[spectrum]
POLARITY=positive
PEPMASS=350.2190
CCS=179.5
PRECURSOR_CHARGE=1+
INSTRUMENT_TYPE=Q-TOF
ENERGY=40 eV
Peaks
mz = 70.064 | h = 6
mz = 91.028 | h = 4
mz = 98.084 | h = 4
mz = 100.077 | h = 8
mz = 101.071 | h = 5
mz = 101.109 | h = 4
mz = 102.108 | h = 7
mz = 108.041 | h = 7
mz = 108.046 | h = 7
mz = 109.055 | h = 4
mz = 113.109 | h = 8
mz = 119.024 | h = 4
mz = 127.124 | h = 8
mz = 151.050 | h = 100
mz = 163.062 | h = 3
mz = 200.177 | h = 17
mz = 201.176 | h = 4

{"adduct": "[M+H]+", "neutral_mass": "349.2114", "precursor_ion": "C17H28N5O3+", "fragments": "127.124 C7H15N2+, 119.024 C6H3N2O+, 113.109 C6H13N2+, 108.046 C6H6NO+, 101.109 C5H13N2+, 101.071 C4H9N2O+, 100.077 C5H10NO+, 98.084 C5H10N2+", "diagnostic_ions": "100.077 = methylene-morpholinium", "formula": "C17H27N5O3", "rdbe": "7", "groups": "methoxy, tertiary amine, urea, pyridine, piperazine, morpholine", "smiles": "COc1cccc(NC(=O)N2CCOC(CN3CCN(C)CC3)C2)n1"}
